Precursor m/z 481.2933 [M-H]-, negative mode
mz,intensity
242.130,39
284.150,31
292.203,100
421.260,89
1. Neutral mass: 482.3005
2. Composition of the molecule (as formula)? C26H38N6O3
3. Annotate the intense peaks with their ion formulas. 421.260 C25H33N4O2-, 292.203 C16H26N3O2-, 242.130 C14H16N3O-
4. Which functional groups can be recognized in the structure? amide; guanidine; benzene ring
5. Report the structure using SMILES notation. NC(=O)C(Cc1ccccc1)NC(=O)C(CCCN=C(N)N)NC(=O)C12CC3CC(CC(C3)C1)C2
6. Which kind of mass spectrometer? Orbitrap ID-X
7. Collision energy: 45% (normalized)
